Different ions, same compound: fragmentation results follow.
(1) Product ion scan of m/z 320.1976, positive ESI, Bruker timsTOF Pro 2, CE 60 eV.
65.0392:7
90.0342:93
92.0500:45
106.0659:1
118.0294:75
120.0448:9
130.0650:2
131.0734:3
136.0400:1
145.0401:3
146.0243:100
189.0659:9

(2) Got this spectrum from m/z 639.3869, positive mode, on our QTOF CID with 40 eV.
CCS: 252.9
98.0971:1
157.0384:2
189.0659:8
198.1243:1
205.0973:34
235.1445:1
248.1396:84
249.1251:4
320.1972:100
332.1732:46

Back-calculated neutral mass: 319.1903 from 320.1976 as [M+H]+, 319.1898 from 639.3869 as [2M+H]+.
Formula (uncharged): C17H25N3O3. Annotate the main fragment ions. from the [M+H]+ precursor, 146.0243 C8H4NO2+, 120.0448 C7H6NO+, 118.0294 C7H4NO+, 92.0500 C6H6N+, 90.0342 C6H4N+. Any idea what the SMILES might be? CC(C)NC(=O)Nc1cccc(C(=O)N2CCOCC2(C)C)c1.
